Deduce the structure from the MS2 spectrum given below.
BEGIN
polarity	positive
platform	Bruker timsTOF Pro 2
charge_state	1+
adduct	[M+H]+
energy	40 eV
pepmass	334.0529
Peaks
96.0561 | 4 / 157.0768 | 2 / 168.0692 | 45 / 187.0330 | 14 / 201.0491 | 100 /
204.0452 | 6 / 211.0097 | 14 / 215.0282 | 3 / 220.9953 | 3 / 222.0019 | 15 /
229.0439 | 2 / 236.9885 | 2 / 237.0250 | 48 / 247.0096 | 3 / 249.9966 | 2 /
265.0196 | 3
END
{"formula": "C14H12ClN5OS", "smiles": "CC(C(=O)Nc1cccnc1-c1ccc(Cl)s1)n1cncn1", "name": "N-[2-(5-chlorothiophen-2-yl)pyridin-3-yl]-2-(1H-1,2,4-triazol-1-yl)propanamide"}
